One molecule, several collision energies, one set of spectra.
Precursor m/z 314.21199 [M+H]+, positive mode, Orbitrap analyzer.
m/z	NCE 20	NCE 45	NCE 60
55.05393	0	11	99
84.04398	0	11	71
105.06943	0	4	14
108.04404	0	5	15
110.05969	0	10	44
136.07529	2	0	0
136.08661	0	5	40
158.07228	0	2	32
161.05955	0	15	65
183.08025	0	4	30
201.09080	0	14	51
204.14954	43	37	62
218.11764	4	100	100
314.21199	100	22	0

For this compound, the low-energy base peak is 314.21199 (C20H28NO2+) and the high-energy base peak is 218.11764 (C13H16NO2+).
Q: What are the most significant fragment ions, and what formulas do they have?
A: 218.11764 C13H16NO2+, 201.09080 C13H13O2+, 183.08025 C13H11O+, 161.05955 C10H9O2+, 158.07228 C11H10O+, 110.05969 C6H8NO+, 108.04404 C6H6NO+, 105.06943 C8H9+
Q: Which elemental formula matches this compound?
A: C20H27NO2
Q: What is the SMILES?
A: COc1ccc(C2CC(=O)C=C(NC3CCCCCC3)C2)cc1
